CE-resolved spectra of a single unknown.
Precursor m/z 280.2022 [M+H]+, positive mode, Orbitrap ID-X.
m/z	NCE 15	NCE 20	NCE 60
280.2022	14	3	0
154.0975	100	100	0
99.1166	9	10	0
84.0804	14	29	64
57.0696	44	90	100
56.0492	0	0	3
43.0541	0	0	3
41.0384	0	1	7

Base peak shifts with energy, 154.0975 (C7H12N3O+) first, then 57.0696 (C4H9+) at the top of the ramp.
Fragments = 154.0975 C7H12N3O+; 84.0804 C5H10N+; 57.0696 C4H9+
Formula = C15H25N3O2
Smiles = CCCC(C(=O)N1CCCCC1c1ncon1)C(C)C
